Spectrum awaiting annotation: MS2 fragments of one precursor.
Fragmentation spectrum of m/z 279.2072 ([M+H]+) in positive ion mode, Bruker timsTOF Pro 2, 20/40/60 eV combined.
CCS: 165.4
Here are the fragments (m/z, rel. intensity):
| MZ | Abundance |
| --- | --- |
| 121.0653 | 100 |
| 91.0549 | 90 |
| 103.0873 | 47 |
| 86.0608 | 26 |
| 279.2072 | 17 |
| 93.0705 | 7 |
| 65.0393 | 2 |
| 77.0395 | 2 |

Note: [M+H]+ assumed; M = 279.2072 - 1.0073 = 278.1999 Da.
Even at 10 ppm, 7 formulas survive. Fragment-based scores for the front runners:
C16H26N2O2 +1.8 ppm, 100%
C13H27FN2O3 -2.3 ppm, 27%
C11H27ClN6 +4.9 ppm, 63%
Most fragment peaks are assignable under C16H26N2O2, so it is kept (+1.8 ppm, RDBE 5).
Explaining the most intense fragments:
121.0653 C8H9O+, loss of C8H18N2O
103.0873 C4H11N2O+, loss of C12H16O
93.0705 C7H9+, loss of C9H18N2O2
91.0549 C7H7+, loss of C9H20N2O2; benzyl/tropylium
86.0608 C4H8NO+, loss of C12H19NO
What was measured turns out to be CCN(C)C(=O)NC(Cc1ccccc1OC)C(C)C, i.e. C16H26N2O2.
